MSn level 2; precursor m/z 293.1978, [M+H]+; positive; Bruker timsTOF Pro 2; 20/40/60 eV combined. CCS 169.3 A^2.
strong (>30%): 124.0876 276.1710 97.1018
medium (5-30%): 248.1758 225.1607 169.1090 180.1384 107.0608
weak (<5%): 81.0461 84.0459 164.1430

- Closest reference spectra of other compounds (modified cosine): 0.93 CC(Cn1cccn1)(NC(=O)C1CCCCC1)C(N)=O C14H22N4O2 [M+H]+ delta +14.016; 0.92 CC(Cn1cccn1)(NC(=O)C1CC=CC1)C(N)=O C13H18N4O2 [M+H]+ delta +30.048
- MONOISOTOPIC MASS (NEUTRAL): 292.1899
- What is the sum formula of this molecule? C15H24N4O2
- What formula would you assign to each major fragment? 276.1710 C15H22N3O2+, 124.0876 C6H10N3+, 97.1018 C7H13+
- Structural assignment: CC(Cn1cccn1)(NC(=O)C1CCCCCC1)C(N)=O
